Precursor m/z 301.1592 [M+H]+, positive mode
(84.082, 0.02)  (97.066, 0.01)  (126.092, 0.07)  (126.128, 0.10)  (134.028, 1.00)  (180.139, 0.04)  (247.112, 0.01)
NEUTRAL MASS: 300.1508
CANDIDATE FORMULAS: C11H25FN2O4S (+0.1 ppm), C14H24N2O3S (+3.9 ppm), C16H22F2O3 (-5.9 ppm), C16H25ClO3 (+9.0 ppm); 30 CHNOPSFCl formulas within 10 ppm
FORMULA: C14H24N2O3S
SMILES: O=C(CCN1CCCS1(=O)=O)N(C1CCC1)C1CCC1
INSTRUMENT: Bruker timsTOF Pro 2
COLLISION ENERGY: 40 eV
CCS: 167.0
